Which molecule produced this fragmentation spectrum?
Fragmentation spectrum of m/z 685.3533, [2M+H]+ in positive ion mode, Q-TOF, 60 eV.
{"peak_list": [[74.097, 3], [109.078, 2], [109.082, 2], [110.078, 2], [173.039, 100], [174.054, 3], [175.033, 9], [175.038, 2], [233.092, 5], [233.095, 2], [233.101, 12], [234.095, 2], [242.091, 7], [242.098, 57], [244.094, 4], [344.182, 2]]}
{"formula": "C15H26N4O3S", "smiles": "CCN(CC)C(=O)C1CCCN1S(=O)(=O)c1c(C)nn(C)c1C"}
